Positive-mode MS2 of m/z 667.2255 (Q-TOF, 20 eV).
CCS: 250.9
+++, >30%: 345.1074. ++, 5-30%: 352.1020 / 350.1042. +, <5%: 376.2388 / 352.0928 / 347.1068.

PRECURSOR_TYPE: [2M+Na]+. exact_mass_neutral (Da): 322.1178. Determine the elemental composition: C16H14N6O2. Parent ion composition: C32H28N12NaO4+. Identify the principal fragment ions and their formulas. 345.1074 C16H14N6NaO2+.
